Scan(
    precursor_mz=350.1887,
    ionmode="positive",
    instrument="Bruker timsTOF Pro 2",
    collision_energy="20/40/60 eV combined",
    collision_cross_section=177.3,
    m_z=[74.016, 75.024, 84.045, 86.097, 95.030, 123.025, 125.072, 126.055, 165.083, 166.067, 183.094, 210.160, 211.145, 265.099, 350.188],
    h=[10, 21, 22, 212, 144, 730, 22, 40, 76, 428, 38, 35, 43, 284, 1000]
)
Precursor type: [M+H]+. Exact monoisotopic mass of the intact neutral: 349.1802. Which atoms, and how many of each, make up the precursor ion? C18H25FN3O3+. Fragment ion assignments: 265.099 C13H14FN2O3+, 166.067 C9H9FNO+, 123.025 C7H4FO+, 95.030 C6H4F+, 86.097 C5H12N+. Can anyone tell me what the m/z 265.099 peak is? C13H14FN2O3+. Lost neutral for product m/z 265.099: C5H11N. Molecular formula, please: C18H24FN3O3. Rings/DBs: 8. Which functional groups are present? amide, lactam, benzene ring, aryl fluoride. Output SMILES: CC(C)CN1CC(C(=O)NCCNC(=O)c2ccccc2F)CC1=O.
